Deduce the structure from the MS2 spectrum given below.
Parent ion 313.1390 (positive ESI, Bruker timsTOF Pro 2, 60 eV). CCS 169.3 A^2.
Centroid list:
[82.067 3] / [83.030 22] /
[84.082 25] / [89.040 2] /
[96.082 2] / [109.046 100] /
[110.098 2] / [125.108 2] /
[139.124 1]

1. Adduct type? [M+H]+
2. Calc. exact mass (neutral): 312.1308
3. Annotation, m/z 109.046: C7H6F+
4. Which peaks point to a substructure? 109.046 = fluorobenzyl
5. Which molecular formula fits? C15H21FN2O2S
6. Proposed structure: C1CC2CN(S(=O)(=O)Cc3cccc(F)c3)C(C)CN2C1
